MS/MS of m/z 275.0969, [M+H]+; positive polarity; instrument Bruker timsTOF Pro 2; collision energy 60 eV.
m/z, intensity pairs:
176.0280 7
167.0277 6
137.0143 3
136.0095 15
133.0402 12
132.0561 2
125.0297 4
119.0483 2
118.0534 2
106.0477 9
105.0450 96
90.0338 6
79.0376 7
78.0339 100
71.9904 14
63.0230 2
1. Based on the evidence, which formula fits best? C13H14N4OS
2. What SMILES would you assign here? O=C(c1csc(Nc2ccccn2)n1)N1CCCC1
